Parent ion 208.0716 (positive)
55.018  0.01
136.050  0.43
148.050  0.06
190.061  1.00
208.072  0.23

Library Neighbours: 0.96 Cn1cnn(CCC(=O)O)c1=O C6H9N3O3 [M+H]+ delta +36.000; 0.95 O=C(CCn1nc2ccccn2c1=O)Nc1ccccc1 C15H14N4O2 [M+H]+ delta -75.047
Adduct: [M+H]+
Candidate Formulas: C9H9N3O3 (-0.3 ppm), C7H11F2N3S (+0.7 ppm)
Formula: C9H9N3O3
Neutral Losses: H2O (water) to 190.061; C2H4O2 (acetic acid) to 148.050
Smiles: O=C(O)CCn1nc2ccccn2c1=O
Instrument: Orbitrap ID-X
Collision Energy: 15% (normalized)
